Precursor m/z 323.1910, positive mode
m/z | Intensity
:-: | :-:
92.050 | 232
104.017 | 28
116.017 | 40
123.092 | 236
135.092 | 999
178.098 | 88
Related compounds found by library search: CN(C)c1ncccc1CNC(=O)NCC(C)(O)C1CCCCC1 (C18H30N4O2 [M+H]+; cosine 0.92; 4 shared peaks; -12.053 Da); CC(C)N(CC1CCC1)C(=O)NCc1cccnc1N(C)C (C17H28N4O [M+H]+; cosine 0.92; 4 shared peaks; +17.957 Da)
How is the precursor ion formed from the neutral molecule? [M+H]+
Which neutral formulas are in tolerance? C17H32Cl2O (+2.2 ppm), C16H26N4OS (+3.1 ppm), C12H26N4O6 (-4.7 ppm), C15H30O5S (+7.2 ppm); 24 CHNOPSFCl formulas within 10 ppm
Which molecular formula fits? C16H26N4OS
Proposed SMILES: CC(C)C1CN(C(=O)NCc2cccnc2N(C)C)CCS1
Which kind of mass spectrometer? Bruker timsTOF Pro 2
Which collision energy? 40 eV
Collision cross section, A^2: 182.1
